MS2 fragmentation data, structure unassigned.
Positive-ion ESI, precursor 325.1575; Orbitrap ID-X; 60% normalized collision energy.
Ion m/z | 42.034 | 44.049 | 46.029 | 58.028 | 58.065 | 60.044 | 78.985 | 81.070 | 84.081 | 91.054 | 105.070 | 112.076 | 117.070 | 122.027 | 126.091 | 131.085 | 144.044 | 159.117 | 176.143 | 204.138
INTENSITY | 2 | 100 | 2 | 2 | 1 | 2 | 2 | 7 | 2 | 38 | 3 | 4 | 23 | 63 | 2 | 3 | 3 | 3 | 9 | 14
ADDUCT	[M+H]+
NEUTRAL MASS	324.1508
PRECURSOR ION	C16H25N2O3S+
FRAGMENTS	204.138 C13H18NO+; 176.143 C12H18N+; 122.027 C3H8NO2S+; 117.070 C9H9+; 112.076 C6H10NO+; 91.054 C7H7+; 81.070 C6H9+; 44.049 C2H6N+
DIAGNOSTIC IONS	91.054 = benzyl/tropylium
FORMULA	C16H24N2O3S
RDBE	6
GROUPS	amide; sulfonamide; benzene ring
SMILES	CN(CC(=O)N1CCCCC(c2ccccc2)C1)S(C)(=O)=O
